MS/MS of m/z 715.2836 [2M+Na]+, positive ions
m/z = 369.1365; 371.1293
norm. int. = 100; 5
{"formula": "C17H22N4O2S", "instrument": "Bruker timsTOF Pro 2", "collision_energy": "20 eV", "ccs": "257.7"}
